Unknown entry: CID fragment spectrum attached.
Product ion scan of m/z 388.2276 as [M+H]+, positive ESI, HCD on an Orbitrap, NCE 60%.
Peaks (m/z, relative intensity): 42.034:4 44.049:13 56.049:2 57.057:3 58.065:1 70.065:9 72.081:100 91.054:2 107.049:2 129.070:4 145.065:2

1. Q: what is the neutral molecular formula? C26H29NO2
2. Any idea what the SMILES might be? CCC(=C(c1ccc(O)cc1)c1ccc(OCCN(C)C)cc1)c1ccccc1
3. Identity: 4-Hydroxytamoxifen
4. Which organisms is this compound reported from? Penicillium aurantiacobrunneum
